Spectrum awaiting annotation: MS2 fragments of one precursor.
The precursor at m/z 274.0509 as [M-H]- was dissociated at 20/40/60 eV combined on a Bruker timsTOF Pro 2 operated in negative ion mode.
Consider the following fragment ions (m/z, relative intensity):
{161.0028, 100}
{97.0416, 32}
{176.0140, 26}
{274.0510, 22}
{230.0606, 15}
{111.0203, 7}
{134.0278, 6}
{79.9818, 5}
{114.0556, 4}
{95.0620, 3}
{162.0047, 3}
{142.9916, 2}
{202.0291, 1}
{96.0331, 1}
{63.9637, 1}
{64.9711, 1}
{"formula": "C9H13N3O5S", "smiles": "OC(=O)C1CC(NS(=O)(=O)c2c(N)noc2C)C1"}
